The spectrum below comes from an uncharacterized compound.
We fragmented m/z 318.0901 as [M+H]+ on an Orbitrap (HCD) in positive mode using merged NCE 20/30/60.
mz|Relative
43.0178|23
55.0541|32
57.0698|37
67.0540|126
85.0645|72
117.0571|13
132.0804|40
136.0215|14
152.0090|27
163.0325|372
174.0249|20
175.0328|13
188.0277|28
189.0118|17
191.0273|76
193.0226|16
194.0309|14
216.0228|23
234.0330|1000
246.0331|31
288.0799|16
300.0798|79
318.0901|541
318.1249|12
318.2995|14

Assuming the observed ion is [M+H]+, M is 318.0901 - 1.0073 = 317.0828 Da.
30 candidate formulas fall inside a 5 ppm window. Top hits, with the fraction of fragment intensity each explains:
C9H16N7O2PS +1.4 ppm, 97%
C15H15N3O3S -1.9 ppm, 99%
C7H17ClFN7O2S -2.8 ppm, 96%
C15H15N3O3S was retained as the molecular formula: -1.9 ppm, RDBE 10, best fragment agreement.
Assigned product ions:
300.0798 C15H14N3O2S+, loss of water (H2O)
234.0330 C10H8N3O2S+, loss of C5H8O
85.0645 C5H9O+, loss of C10H7N3O2S
67.0540 C5H7+, loss of C10H9N3O3S
57.0698 C4H9+, loss of C11H7N3O3S; butyl cation
Fragment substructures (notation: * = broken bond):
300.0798 *CCCC(*)Cn1c(=O)c2c3cccnc3sc2n(C)c1=O
234.0330 *n1c(=O)c2c3cccnc3sc2n(C)c1=O
85.0645 *CC1CCCO1
ID: Cn1c(=O)n(CC2CCCO2)c(=O)c2c3cccnc3sc21  FORMULA: C15H15N3O3S
